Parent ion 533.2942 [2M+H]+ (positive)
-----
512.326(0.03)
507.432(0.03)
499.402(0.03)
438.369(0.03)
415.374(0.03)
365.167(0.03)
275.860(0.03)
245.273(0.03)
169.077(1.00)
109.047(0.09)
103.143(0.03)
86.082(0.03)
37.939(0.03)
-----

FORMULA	C14H19FN2O2
PRECURSOR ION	C28H39F2N4O4+
FRAGMENTS	169.077 C8H10FN2O+, 86.082 C4H10N2+
GROUPS	alcohol; urea; benzene ring; aryl fluoride
SMILES	O=C(NCc1cccc(F)c1)NC1CCC(O)CC1
INSTRUMENT	Bruker timsTOF Pro 2
COLLISION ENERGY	60 eV
CCS	234.4
